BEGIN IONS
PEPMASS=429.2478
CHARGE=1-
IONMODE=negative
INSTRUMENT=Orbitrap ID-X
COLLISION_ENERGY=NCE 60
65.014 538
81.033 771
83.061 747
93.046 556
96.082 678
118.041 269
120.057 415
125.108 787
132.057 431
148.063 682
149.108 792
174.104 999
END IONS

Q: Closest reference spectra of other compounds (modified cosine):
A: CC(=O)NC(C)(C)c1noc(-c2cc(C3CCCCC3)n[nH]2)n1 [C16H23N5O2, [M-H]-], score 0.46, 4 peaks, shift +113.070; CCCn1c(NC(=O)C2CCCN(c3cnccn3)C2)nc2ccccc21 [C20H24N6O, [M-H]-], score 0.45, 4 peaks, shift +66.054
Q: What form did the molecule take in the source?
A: [M-H]-
Q: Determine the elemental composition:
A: C19H30N10O2
Q: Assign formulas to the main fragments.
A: 93.046 C5H5N2-; 81.033 C3H3N3-; 65.014 C3HN2-
Q: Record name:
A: BTTAA
Q: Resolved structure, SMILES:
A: CC(C)(C)n1cc(CN(Cc2cn(CC(=O)O)nn2)Cc2cn(C(C)(C)C)nn2)nn1
